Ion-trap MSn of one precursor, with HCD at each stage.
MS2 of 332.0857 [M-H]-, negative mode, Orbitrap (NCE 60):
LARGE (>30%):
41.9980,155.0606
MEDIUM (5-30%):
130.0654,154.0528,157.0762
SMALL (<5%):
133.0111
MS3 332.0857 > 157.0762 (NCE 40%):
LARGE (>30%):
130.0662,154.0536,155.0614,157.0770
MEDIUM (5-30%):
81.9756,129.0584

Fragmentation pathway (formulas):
C19H14N3OS- -(C9H5NOS)-> C10H9N2-
FORMULA	C19H15N3OS
SMILES	Cc1[nH]c2ccccc2c1C=NNC(=O)c1csc2ccccc12
